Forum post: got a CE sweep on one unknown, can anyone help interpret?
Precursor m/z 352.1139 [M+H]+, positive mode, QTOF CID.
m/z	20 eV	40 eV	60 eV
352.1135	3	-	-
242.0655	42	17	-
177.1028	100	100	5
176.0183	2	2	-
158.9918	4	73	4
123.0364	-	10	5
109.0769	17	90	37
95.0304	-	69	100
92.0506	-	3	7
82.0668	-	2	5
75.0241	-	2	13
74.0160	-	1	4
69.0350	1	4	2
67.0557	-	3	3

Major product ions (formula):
242.0655 C11H13FNO2S+, 158.9918 C6H4FO2S+, 95.0304 C6H4F+
State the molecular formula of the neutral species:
C16H18FN3O3S
Assigned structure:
n1oc(C2CC2)nc1C1(NS(=O)(=O)c2ccc(F)cc2)CCCC1
